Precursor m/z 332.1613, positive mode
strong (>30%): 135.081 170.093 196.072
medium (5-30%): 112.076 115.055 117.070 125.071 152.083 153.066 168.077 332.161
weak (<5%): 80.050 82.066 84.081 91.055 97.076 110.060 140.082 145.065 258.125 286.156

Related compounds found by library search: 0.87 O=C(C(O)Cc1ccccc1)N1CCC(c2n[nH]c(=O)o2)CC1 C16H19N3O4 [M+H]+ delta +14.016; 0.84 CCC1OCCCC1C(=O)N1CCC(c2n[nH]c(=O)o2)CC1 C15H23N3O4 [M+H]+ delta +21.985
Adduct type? [M+H]+
Candidate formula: C17H21N3O4
Identify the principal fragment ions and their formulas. 196.072 C8H10N3O3+; 170.093 C7H12N3O2+; 168.077 C7H10N3O2+; 153.066 C7H9N2O2+; 152.083 C7H10N3O+; 135.081 C9H11O+; 125.071 C6H9N2O+; 117.070 C9H9+
Any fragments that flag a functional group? 91.055 = benzyl/tropylium
Assigned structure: CC(O)(Cc1ccccc1)C(=O)N1CCC(c2n[nH]c(=O)o2)CC1
Instrument: Bruker timsTOF Pro 2
CE: 20/40/60 eV combined
CCS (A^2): 177.8
